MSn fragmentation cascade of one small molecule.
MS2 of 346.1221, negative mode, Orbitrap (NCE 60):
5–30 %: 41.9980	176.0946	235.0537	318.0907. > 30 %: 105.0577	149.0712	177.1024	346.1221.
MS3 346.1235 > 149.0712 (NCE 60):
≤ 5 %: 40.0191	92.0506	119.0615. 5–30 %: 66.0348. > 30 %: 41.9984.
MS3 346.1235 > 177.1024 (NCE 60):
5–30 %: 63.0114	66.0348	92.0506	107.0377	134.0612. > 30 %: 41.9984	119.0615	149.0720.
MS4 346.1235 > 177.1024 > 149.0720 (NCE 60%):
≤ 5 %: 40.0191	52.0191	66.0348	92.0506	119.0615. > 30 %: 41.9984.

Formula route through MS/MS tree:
C17H20N3O3S- -(C9H11NO2S)-> C8H9N2O-
C17H20N3O3S- -(C7H7NO2S)-> C10H13N2O- -(C2H4)-> C8H9N2O-
Which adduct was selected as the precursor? [M-H]-. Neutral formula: C17H21N3O3S. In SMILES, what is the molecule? CCN1CCCn2cc(S(=O)(=O)Nc3cccc(C)c3)cc2C1=O. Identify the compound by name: 2-ETHYL-N-(3-METHYLPHENYL)-1-OXO-1H,2H,3H,4H,5H-PYRROLO[1,2-A][1,4]DIAZEPINE-8-SULFONAMIDE.
